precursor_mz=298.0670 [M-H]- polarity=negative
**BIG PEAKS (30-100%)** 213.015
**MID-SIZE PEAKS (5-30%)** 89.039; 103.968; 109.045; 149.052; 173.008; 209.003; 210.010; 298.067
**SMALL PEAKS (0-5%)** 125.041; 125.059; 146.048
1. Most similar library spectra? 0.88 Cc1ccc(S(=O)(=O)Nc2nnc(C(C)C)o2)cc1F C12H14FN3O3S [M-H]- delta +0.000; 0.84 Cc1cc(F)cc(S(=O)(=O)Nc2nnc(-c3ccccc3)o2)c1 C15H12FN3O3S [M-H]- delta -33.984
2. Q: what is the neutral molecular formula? C12H14FN3O3S
3. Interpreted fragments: 173.008 C7H6FO2S-; 109.045 C7H6F-; 89.039 C7H5-
4. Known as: 2-fluoro-6-methyl-N-[5-(propan-2-yl)-1,3,4-oxadiazol-2-yl]benzene-1-sulfonamide
5. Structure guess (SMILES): Cc1cccc(F)c1S(=O)(=O)Nc1nnc(C(C)C)o1
6. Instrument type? Bruker timsTOF Pro 2
7. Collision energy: 20/40/60 eV combined
8. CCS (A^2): 167.1
